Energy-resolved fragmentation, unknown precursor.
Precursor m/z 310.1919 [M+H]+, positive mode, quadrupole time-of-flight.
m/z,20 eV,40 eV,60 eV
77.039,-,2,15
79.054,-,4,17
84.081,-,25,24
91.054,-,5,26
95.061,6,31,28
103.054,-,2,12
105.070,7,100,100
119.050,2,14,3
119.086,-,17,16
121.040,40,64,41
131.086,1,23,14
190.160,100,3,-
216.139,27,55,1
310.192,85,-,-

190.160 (C13H20N+) is most intense at low collision energy but is overtaken by 105.070 (C8H9+) at high collision energy.
Fragment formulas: 216.139 C14H18NO+, 190.160 C13H20N+, 131.086 C10H11+, 121.040 C6H5N2O+, 119.086 C9H11+, 105.070 C8H9+, 103.054 C8H7+, 95.061 C5H7N2+
What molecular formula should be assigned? C19H23N3O
Annotation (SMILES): Cc1ccc(C2C(C)CCCN2C(=O)Nc2ccncc2)cc1
What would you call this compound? 3-methyl-2-(4-methylphenyl)-N-(pyridin-4-yl)piperidine-1-carboxamide
